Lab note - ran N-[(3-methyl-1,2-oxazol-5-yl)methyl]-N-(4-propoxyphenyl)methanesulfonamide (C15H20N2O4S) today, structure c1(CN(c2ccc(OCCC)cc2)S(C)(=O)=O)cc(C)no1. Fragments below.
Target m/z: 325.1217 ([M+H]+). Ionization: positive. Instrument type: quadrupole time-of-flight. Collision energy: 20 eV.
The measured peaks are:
abundant, >30%: 163.100 [C10H13NO+]	203.082 [C11H11N2O2+]	245.129 [C14H17N2O2+]	246.137 [C14H18N2O2+]	325.122 [C15H21N2O4S+]
less abundant, 5-30%: 84.046 [C4H6NO+]	121.053	134.061	150.092 [C9H12NO+]	151.099 [C9H13NO+]	204.102	204.126 [C12H16N2O+]	217.134 [C13H17N2O+]	218.142 [C13H18N2O+]	242.086 [C11H16NO3S+]
low abundance, <5%: 162.092 [C10H12NO+]
